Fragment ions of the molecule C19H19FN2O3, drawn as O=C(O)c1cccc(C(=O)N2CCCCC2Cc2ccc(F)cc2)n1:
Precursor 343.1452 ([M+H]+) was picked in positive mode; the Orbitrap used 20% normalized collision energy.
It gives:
81.070 2 C6H9+
109.045 17 C7H6F+
135.060 9 C9H8F+
149.076 2 C10H10F+
167.045 26 C7H7N2O3+
175.092 2 C12H12F+
177.107 4 C12H14F+
179.045 39 C8H7N2O3+
325.134 12 C19H18FN2O2+
343.145 100 C19H20FN2O3+
